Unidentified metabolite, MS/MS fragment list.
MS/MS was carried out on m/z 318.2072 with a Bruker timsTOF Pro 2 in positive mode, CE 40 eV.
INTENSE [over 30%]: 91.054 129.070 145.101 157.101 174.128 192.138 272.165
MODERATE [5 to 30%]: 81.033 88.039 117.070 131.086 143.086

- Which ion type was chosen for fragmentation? [M+H]+
- State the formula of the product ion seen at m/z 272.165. C17H22NO2+
- Which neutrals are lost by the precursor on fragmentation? C2H6O (ethanol) to 272.165
- Which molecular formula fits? C19H27NO3
- What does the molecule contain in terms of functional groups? amide; alcohol; benzene ring; piperidine
- Candidate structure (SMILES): CCOC1CC(C(=O)N2CCC(c3ccccc3)C(CO)C2)C1
- Proposed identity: [(3R,4R)-1-(3-ethoxycyclobutanecarbonyl)-4-phenylpiperidin-3-yl]methanol
